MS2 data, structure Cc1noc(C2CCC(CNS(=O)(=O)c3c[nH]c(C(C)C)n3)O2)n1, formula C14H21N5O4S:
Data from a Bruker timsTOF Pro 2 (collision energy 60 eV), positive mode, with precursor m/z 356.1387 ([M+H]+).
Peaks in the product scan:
70.065	999	C4H8N+
80.050	356	C5H6N+
82.065	706	C5H8N+
83.049	279	C5H7O+
95.061	199	C5H7N2+
100.076	221	C5H10NO+
109.077	397	C6H9N2+
110.084	236	C6H10N2+
111.056	197	C5H7N2O+
111.093	332	C6H11N2+
129.049	179	C5H9N2S+
173.038	465
Ion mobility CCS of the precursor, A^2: 174.9
